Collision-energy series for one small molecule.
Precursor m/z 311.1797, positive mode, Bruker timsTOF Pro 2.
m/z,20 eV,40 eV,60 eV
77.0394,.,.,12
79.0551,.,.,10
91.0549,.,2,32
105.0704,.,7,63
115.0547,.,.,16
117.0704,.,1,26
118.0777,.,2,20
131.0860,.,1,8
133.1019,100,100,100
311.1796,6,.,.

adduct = [M+H]+
fragments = 133.1019 C10H13+; 118.0777 C9H10+; 117.0704 C9H9+; 115.0547 C9H7+; 105.0704 C8H9+; 91.0549 C7H7+; 77.0394 C6H5+
formula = C16H26N2O2S
smiles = c1(C)cc(C)c(CN2CCC(S(=O)(=O)NCC)C2)cc1C
